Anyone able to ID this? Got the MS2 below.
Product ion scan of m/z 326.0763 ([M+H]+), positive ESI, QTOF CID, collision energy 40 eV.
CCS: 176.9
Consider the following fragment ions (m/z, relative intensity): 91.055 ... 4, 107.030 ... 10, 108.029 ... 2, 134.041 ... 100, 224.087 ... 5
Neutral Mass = 325.0685
Fragments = 134.041 C8H5FN+, 107.030 C7H4F+
Formula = C17H12FN3OS
Groups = nitrile; thioether; benzene ring; aryl fluoride
Smiles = N#Cc1ccc(F)c(CSc2nnc(Cc3ccccc3)o2)c1
